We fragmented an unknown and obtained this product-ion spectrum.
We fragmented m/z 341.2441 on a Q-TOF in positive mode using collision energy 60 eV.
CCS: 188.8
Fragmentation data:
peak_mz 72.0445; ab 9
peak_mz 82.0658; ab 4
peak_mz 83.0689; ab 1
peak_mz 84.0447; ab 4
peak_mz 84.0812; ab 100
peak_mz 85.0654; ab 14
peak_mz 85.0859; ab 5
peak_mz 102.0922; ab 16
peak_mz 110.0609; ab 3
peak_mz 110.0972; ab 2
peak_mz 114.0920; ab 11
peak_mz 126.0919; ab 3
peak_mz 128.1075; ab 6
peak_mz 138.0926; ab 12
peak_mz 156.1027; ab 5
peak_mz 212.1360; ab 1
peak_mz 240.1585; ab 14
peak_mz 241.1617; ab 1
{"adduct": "[M+H]+", "formula": "C18H32N2O4", "smiles": "CC(C)(C)C(=O)NCCC(=O)N1CCC(OCC2CCCO2)CC1"}
